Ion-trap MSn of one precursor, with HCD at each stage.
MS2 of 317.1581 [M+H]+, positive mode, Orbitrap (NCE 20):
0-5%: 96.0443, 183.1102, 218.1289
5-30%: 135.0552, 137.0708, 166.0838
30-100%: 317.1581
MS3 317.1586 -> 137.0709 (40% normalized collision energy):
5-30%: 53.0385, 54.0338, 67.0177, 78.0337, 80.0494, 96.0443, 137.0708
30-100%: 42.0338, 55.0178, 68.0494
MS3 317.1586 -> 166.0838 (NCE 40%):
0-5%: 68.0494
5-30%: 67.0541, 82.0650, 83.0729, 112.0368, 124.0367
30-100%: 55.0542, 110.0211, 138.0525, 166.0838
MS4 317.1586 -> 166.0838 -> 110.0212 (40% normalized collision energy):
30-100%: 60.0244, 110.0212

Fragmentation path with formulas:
C14H20F3N4O+ -(C7H11F3N2)-> C7H9N2O+
C14H20F3N4O+ -(C7H9N3O)-> C7H11F3N+ -(C4H8)-> C3H3F3N+
Q: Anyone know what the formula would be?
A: C14H19F3N4O
Q: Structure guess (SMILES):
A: Cc1ncc(C(=O)NC2CCCN(CC(F)(F)F)C2)c(C)n1
